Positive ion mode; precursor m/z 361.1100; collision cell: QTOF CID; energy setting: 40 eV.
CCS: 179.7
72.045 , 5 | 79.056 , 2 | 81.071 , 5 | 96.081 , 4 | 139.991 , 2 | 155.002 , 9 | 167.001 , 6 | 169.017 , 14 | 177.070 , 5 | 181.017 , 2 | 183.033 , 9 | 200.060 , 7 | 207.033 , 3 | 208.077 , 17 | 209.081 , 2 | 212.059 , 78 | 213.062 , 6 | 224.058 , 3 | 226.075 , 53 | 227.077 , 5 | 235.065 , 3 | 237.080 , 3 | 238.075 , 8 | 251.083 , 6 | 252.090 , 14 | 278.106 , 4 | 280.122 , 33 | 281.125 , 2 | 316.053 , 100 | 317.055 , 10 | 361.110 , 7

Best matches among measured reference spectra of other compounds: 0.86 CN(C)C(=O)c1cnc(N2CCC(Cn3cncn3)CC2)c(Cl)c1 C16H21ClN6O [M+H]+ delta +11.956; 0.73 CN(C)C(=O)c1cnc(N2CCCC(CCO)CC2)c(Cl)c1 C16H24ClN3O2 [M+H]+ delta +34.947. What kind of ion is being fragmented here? [M+H]+. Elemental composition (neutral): C14H21ClN4O3S. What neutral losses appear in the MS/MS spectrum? C2H7N (dimethylamine or ethylamine) to 316.053. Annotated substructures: amide; sulfonamide; pyridine; piperidine; aryl chloride. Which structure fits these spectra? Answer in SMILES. O=S(N)(=O)CC1CCN(c2ncc(C(=O)N(C)C)cc2Cl)CC1.
